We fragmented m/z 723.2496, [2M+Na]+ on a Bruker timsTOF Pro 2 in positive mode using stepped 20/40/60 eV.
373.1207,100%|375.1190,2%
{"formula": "C17H22N2O4S"}
